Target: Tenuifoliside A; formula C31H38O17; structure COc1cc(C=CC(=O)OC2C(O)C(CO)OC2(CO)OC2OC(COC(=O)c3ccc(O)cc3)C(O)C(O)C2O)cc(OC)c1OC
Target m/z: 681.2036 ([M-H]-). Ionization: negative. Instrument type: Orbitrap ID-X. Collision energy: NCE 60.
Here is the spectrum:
179.0345:24[C9H7O4-] 151.0396:4[C8H7O3-] 137.0241:100[C7H5O3-] 136.0163:15[C7H4O3-] 113.0241:5[C5H5O3-] 101.0240:8[C4H5O3-] 93.0342:98[C6H5O-] 92.0265:6[C6H4O-] 85.0292:6[C4H5O2-] 83.0135:5[C4H3O2-] 71.0135:13[C3H3O2-] 59.0135:8[C2H3O2-]
